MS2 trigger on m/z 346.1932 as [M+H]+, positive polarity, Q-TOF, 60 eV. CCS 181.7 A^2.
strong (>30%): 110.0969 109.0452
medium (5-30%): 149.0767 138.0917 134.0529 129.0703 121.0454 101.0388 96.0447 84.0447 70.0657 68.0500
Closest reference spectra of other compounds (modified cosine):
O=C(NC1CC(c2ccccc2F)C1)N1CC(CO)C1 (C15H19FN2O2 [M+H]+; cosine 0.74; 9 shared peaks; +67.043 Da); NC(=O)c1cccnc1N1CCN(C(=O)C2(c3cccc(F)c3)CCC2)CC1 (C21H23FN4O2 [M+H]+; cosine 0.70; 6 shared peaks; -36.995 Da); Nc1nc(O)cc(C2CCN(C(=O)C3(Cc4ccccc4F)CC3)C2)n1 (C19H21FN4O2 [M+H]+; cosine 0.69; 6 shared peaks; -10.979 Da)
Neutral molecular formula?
C19H24FN3O2
Which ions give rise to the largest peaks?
121.0454 C8H6F+; 110.0969 C7H12N+; 109.0452 C7H6F+; 96.0447 C5H6NO+; 84.0447 C4H6NO+
Key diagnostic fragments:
109.0452 = fluorobenzyl, 70.0657 = pyrrolinium (proline/pyrrolidine immonium)
Groups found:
lactam, urea, benzene ring, aryl fluoride
Name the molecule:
3-[1-(3-fluorophenyl)cyclobutyl]-1-[1-(2-methylcyclopropyl)-5-oxopyrrolidin-3-yl]urea
SMILES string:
c1(C2(NC(=O)NC3CC(=O)N(C4CC4C)C3)CCC2)cccc(F)c1
